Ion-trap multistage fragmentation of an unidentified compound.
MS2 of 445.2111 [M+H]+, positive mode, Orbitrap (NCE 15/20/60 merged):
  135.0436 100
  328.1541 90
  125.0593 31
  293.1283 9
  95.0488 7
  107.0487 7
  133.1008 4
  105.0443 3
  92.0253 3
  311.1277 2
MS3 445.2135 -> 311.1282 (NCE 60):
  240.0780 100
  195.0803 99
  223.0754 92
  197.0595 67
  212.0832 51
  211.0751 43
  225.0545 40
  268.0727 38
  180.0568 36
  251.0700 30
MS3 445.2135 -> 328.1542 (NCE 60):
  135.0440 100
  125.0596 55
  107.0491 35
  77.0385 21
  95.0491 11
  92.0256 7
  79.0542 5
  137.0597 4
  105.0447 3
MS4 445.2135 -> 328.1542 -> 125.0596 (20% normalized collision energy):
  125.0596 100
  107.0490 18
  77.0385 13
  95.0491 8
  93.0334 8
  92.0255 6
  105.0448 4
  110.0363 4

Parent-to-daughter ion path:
C27H29N2O4+ -(C8H10N2)-> C19H19O4+
C27H29N2O4+ -(C8H7N)-> C19H22NO4+ -(C12H13NO2)-> C7H9O2+
Question: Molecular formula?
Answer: C27H28N2O4
Question: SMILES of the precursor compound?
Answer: CCOc1ccc(C(CNC(=O)c2cccc(OC)c2)c2c[nH]c3ccccc23)cc1OC
